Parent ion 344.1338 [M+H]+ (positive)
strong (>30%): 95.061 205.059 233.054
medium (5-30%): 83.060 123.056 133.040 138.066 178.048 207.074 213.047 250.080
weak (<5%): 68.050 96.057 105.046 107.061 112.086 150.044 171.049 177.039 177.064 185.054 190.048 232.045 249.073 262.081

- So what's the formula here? C14H16F3N5O2
- Write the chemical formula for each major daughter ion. 233.054 C9H8F3N2O2+, 213.047 C9H7F2N2O2+, 205.059 C8H8F3N2O+, 95.061 C5H7N2+, 83.060 C4H7N2+
- Predicted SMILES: Cc1n[nH]cc1CNC(=O)NCc1ccnc(OCC(F)(F)F)c1
- Instrument: Bruker timsTOF Pro 2
- Collision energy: 40 eV
- Collision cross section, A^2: 167.0
